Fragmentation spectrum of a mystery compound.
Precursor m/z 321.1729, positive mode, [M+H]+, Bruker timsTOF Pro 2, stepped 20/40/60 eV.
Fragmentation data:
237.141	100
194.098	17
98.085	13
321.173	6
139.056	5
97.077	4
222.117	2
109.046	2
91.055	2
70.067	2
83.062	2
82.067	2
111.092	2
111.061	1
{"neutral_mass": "320.1649", "precursor_ion": "C16H22FN4O2+", "diagnostic_ions": "109.046 = fluorobenzyl", "formula": "C16H21FN4O2", "rdbe": "8", "smiles": "Cc1noc(C2CN(CCOc3ccccc3F)CCN2C)n1"}
